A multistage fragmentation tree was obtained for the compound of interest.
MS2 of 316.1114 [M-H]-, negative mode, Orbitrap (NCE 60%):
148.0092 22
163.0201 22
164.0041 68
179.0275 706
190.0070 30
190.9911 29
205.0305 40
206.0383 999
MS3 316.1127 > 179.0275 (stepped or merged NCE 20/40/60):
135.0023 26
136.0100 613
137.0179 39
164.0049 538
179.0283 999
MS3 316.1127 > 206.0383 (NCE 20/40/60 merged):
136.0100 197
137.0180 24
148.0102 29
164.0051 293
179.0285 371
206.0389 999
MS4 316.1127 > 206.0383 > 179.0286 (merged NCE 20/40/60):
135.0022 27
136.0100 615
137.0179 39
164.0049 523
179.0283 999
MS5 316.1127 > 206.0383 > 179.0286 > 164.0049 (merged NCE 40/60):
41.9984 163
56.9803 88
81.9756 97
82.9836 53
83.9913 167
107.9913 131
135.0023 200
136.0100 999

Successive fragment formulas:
C16H18N3O2S- -(C8H11NO)-> C8H7N2OS-
C16H18N3O2S- -(C7H10O)-> C9H8N3OS- -(CHN)-> C8H7N2OS- -(CH3)-> C7H4N2OS-
1. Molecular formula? C16H19N3O2S
2. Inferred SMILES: CC(=O)Nc1ccc2nc(NC(=O)C3CCCCC3)sc2c1
